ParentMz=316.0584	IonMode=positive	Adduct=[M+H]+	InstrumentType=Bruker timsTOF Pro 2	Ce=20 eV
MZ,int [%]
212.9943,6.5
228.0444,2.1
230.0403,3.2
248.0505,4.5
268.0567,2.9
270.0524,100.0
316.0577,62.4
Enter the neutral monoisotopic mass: 315.0501. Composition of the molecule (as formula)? C9H12F3N3O4S. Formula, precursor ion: C9H13F3N3O4S+. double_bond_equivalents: 4. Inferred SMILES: CC(C(=O)O)N(C)S(=O)(=O)c1c(C(F)(F)F)cnn1C. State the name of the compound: 2-[N-methyl-1-methyl-4-(trifluoromethyl)-1H-pyrazole-5-sulfonamido]propanoic acid.
